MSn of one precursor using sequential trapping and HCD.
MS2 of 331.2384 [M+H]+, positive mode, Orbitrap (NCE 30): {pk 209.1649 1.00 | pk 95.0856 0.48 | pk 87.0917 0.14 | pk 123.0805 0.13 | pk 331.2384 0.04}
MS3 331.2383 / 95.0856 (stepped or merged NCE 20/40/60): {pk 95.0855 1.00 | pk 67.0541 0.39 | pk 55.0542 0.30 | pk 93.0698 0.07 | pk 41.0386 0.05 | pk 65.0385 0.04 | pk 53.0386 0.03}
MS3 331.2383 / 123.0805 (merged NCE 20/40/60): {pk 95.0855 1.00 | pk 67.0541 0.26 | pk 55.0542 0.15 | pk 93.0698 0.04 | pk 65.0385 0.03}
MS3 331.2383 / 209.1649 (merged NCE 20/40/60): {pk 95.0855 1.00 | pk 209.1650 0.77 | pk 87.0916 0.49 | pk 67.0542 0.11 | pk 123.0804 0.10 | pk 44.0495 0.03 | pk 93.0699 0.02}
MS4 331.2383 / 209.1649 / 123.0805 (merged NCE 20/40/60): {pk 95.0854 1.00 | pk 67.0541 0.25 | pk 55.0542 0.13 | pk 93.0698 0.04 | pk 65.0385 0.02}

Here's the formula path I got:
C20H31N2O2+, minus C13H20N2O2 gives C7H11+
C20H31N2O2+, minus C12H20N2O gives C8H11O+
C20H31N2O2+, minus C8H10O gives C12H21N2O+, minus C4H10N2 gives C8H11O+
Formula: C20H30N2O2
Smiles: O=C(C1CC2CCC1C2)N1CCN(C(=O)C2CC3CCC2C3)CC1
